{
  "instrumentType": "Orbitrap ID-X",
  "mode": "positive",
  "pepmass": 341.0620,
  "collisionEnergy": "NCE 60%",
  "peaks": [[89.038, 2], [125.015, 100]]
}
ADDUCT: [M+H]+
FORMULA: C17H13ClN4S
DIAGNOSTIC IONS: 125.015 = chlorobenzyl
GROUPS: benzene ring, indole, aryl chloride
SMILES: Cn1nc2c3ccccc3n(Cc3ccccc3Cl)c2nc1=S
